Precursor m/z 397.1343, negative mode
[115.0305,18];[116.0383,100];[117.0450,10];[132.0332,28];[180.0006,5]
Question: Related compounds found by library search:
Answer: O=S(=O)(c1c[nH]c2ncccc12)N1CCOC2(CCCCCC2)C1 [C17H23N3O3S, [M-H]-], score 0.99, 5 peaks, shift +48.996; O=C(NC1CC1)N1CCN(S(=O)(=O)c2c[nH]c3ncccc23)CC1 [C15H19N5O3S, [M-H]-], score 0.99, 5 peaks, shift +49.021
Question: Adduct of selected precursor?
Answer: [M-H]-
Question: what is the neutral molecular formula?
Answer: C20H22N4O3S
Question: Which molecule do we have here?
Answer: N-[(1-{1H-pyrrolo[2,3-b]pyridine-3-sulfonyl}piperidin-2-yl)methyl]benzamide
Question: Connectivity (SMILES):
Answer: O=C(NCC1CCCCN1S(=O)(=O)c1c[nH]c2ncccc12)c1ccccc1
Question: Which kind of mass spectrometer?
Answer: Bruker timsTOF Pro 2
Question: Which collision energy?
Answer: 60 eV
Question: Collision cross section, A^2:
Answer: 191.0
